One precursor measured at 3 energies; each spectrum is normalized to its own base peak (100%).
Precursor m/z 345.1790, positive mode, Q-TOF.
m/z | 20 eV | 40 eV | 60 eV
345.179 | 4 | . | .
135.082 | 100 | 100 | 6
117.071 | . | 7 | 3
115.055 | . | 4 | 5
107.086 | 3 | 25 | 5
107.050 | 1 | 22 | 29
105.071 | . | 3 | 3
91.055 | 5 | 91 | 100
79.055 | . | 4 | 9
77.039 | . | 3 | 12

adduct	[M+H]+
formula	C17H23F3N2O2
smiles	CCOc1ccccc1CNC1CCC(C(F)(F)F)N(C(C)=O)C1
